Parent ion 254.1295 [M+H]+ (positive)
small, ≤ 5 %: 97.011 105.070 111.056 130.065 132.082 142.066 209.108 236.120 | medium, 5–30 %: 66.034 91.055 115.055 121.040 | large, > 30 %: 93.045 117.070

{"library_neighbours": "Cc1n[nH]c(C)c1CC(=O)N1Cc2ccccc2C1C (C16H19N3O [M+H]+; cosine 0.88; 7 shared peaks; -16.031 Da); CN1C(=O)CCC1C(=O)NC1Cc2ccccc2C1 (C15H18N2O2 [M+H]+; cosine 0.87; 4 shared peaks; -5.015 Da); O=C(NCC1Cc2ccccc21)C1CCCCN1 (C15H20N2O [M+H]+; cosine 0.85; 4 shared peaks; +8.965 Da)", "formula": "C15H15N3O", "diagnostic_ions": "91.055 = benzyl/tropylium", "smiles": "Cc1cnc(C(=O)N2CCc3ccccc3C2)cn1", "instrument": "Bruker timsTOF Pro 2", "collision_energy": "40 eV"}
